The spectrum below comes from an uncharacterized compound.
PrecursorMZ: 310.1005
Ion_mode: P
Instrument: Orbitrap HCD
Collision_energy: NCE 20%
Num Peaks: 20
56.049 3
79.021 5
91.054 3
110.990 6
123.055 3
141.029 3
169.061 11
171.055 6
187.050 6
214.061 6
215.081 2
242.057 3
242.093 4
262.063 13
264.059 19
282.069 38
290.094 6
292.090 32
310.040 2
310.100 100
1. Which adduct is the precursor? [M+H]+
2. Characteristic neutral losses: H2O (water) to 292.090; C2H4 (ethylene) to 282.069; C2H6O (ethanol) to 264.059
3. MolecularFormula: C14H13F2N3O3
4. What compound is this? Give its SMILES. O=C(Nc1cccc(OC(F)F)c1)c1cc(OCC)ncn1
